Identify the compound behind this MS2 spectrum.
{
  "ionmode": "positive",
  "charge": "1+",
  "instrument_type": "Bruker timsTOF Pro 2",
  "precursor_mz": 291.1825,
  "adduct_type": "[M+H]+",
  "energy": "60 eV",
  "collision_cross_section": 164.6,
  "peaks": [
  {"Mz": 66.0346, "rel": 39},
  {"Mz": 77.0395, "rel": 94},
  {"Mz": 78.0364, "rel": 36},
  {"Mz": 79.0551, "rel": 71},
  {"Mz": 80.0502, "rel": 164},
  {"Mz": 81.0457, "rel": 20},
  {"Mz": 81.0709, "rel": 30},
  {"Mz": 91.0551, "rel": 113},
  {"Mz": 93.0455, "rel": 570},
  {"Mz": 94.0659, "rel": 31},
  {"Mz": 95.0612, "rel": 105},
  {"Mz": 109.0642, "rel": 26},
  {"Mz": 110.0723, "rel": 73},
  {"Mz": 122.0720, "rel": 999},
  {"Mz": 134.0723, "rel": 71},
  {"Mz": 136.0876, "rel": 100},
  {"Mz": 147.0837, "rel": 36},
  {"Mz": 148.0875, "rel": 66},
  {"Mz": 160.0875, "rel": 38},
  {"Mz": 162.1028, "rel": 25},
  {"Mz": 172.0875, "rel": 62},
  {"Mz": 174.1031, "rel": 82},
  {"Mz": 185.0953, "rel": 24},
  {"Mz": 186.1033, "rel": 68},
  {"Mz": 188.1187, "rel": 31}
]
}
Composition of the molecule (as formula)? C15H22N4O2. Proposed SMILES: Cc1ccnc(N2CCC(C3OCCC3C(N)=O)CC2)n1.
